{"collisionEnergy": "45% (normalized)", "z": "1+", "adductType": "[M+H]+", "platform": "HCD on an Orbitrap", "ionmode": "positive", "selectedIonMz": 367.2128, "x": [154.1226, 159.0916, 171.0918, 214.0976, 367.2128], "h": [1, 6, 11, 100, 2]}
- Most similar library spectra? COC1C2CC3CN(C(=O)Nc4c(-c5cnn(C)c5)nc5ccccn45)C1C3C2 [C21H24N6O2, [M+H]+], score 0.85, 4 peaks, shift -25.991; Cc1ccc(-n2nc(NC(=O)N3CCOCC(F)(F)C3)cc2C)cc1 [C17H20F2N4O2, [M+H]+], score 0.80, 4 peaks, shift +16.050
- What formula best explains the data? C21H26N4O2
- Fragment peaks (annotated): 214.0976 C12H12N3O+; 171.0918 C11H11N2+; 159.0916 C10H11N2+
- Present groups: methoxy, urea, benzene ring, pyrrolidine, imidazole
- Which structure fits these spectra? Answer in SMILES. COC1C2CC3CN(C(=O)NCc4cnc(C)n4-c4ccccc4)C1C3C2
